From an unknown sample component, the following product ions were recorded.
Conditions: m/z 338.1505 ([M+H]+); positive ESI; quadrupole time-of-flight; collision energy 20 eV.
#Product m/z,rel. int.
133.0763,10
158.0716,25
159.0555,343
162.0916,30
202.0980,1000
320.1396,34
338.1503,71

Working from [M+H]+: M = 338.1505 - 1.0073 = 337.1432 Da.
10 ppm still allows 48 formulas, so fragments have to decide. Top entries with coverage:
C12H19N9OS -0.3 ppm, 98%
C16H20FN3O4 -1.7 ppm, 98%
C19H19N3O3 +1.7 ppm, 100%
C14H20ClN7O +4.3 ppm, 100%
C13H20N7O2P +4.8 ppm, 98%
Parsimony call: C19H19N3O3 (+1.7 ppm, RDBE 12) beats C14H20ClN7O, which covers the fragments equally but needs more heteroatom kinds.
Explained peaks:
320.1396 C19H18N3O2+, loss of water (H2O)
202.0980 C11H12N3O+, loss of C8H8O2
159.0555 C9H7N2O+, loss of C10H13NO2
Portions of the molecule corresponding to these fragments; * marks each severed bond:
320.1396 *CC1c2ccccc2OCCN1C(=O)c1nn(C)c2ccccc12
202.0980 *CCN(*)C(=O)c1nn(C)c2ccccc12
159.0555 *C(=O)c1nn(C)c2ccccc12
Confirmed: Cn1nc(C(=O)N2CCOc3ccccc3C2CO)c2ccccc21 (C19H19N3O3).
